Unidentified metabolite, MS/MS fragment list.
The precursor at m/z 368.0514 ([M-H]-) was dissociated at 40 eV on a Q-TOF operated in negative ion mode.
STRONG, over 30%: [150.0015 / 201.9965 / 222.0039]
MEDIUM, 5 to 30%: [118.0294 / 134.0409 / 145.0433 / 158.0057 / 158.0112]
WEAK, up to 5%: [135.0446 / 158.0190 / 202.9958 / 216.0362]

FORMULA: C18H12FN3O3S
SMILES: c1ccc(N2C(=O)CC(Sc3nnc(-c4ccccc4)o3)C2=O)c(F)c1
